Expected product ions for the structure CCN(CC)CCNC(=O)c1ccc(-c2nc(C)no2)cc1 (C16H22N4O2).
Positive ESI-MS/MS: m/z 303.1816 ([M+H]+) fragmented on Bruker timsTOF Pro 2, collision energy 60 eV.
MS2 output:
- strong (>30%): 103.0182 [C7H3O+]	104.0258
- medium (5-30%): 75.0229 [C6H3+]	159.0558 [C9H7N2O+]	147.0685	90.0342 [C6H4N+]	187.0507 [C10H7N2O2+]	146.0242
Ion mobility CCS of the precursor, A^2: 179.3
